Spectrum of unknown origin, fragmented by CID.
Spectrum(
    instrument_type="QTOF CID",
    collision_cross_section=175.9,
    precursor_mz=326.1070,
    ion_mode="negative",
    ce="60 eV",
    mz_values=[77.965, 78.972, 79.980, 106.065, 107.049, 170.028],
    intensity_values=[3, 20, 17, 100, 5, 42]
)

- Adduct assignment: [M-H]-
- Which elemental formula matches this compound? C15H21NO5S
- Name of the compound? 3-(3-methylbenzenesulfonamido)-2-(oxan-4-yl)propanoic acid
- Structural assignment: Cc1cccc(S(=O)(=O)NCC(C(=O)O)C2CCOCC2)c1
